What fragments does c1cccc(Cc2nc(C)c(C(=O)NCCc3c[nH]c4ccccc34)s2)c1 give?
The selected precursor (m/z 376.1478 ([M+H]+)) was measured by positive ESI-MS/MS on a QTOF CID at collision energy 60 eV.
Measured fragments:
high, 30-100%:
91.0544	112.0219	144.0812
mid, 5-30%:
70.9950	72.0029	85.0104	115.0544	117.0699	118.0664	127.0330	130.0655	135.0265	139.0086	143.0733	148.0337	155.0279	188.0529	189.0596	190.0672	216.0484
CCS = 188.3
